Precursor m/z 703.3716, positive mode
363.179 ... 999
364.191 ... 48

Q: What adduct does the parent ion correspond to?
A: [2M+Na]+
Q: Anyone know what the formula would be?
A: C19H24N4O2
Q: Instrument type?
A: Bruker timsTOF Pro 2
Q: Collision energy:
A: 20 eV
Q: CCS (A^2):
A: 290.6
